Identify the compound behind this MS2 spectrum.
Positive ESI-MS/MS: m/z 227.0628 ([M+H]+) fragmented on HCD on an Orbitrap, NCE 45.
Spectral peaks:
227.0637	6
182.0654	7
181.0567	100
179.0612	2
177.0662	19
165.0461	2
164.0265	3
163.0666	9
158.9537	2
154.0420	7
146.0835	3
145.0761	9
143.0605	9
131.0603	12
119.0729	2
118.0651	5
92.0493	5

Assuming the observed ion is [M+H]+, M is 227.0628 - 1.0073 = 226.0555 Da.
8 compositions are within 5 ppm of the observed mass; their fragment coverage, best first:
C10H8F2N2O2 +0.6 ppm, 97%
C5H9ClF2N6 +4.4 ppm, 33%
C13H10N2S -4.2 ppm, 24%
C11H12FO2P -1.6 ppm, 11%
C5H14N4O2S2 -1.3 ppm, 8%
Since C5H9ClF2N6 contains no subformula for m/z 181.0567, and C10H8F2N2O2 yields C9H7F2N2+, the latter is preferred.
Fragment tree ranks C10H8F2N2O2 first (+0.6 ppm, RDBE 7).
Interpreting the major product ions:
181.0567 C9H7F2N2+, loss of formic acid (or H2O + CO) (CH2O2)
163.0666 C9H8FN2+, loss of CHFO2
145.0761 C9H9N2+, loss of CF2O2
143.0605 C9H7N2+, loss of CH2F2O2
131.0603 C8H7N2+, loss of C2H2F2O2
Spectrum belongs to 2,2-difluoro-2-(1-methyl-1H-1,3-benzodiazol-2-yl)acetic acid (C10H8F2N2O2); structure given as Cn1c(C(F)(F)C(=O)O)nc2ccccc21.
